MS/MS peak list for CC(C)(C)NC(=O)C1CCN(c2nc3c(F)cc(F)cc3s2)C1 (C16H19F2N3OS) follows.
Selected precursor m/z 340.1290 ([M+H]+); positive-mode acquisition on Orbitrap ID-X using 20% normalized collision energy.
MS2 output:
{267.0397 7% / 284.0663 27% / 340.1284 100%}
